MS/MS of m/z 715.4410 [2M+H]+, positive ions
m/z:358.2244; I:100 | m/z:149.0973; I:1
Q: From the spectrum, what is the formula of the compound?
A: C19H27N5O2
Q: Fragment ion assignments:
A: 358.2244 C19H28N5O2+
Q: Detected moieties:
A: amide; methoxy; secondary amine; benzene ring; piperidine
Q: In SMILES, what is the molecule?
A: COc1ccccc1CC(C)N(C)C(=O)c1cn(C2CCNCC2)nn1
Q: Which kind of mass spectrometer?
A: Bruker timsTOF Pro 2
Q: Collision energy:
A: 20 eV
Q: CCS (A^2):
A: 269.4
